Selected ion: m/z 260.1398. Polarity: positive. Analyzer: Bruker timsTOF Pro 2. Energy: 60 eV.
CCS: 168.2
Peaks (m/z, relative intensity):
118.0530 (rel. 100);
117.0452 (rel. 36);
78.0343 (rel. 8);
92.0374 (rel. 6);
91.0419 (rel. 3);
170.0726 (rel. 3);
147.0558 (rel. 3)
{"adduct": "[M+H]+", "formula": "C14H17N3O2", "smiles": "C1CC(C(O)CNC(=O)c2ccc3nccn3c2)C1"}
